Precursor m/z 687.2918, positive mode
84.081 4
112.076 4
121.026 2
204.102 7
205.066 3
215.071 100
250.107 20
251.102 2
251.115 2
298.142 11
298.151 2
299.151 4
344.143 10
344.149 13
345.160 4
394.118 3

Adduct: [2M+H]+
Neutral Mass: 343.1420
Formula: C19H21NO5
Fragments: 344.149 C19H22NO5+; 250.107 C13H16NO4+; 215.071 C13H11O3+
Smiles: c1cccc(OCc2cc(C(=O)N3CCC(C)(C(=O)O)C3)oc2C)c1
Instrument: Bruker timsTOF Pro 2
Collision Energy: 60 eV
Ccs: 256.8
